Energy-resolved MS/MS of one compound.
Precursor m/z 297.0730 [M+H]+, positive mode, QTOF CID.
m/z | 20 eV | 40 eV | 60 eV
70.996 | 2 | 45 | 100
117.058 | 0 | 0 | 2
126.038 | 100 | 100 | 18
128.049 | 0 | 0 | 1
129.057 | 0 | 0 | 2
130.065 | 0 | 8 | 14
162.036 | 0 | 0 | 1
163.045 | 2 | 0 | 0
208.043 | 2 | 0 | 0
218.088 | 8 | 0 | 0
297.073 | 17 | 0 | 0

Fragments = 126.038 C6H8NS+
Formula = C13H16N2O2S2
Name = N-[(2-ethyl-1,3-thiazol-4-yl)methyl]-2-methanesulfonylaniline
Smiles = N(Cc1csc(CC)n1)c1ccccc1S(C)(=O)=O
